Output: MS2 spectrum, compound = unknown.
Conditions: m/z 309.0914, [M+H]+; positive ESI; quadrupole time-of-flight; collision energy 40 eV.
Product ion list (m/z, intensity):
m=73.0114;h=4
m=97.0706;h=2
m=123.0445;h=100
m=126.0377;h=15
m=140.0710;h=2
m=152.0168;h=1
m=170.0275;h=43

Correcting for [M+H]+, the parent compound comes out at 309.0914 - 1.0073 = 308.0841 Da.
Candidate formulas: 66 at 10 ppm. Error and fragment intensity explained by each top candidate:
C11H17FN2O5S -0.3 ppm, 99%
C14H16N2O4S +3.4 ppm, 99%
C12H13FN6OS -4.7 ppm, 99%
On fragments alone C14H16N2O4S and C11H17FN2O5S are a draw. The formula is C14H16N2O4S (+3.4 ppm, RDBE 8).
Explained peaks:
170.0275 C7H8NO2S+, loss of C7H9NO2
126.0377 C6H8NS+, loss of C8H9NO4
123.0445 C7H7O2+, loss of C7H10N2O2S
Fragment-to-structure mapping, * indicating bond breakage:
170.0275 *C(C)c1nc(C)c(C(=O)O)s1
126.0377 *c1sc(C(*)C)nc1C
123.0445 *C(=O)c1oc(C)cc1C
So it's Cc1cc(C)c(C(=O)NC(C)c2nc(C)c(C(=O)O)s2)o1, which fits C14H16N2O4S.
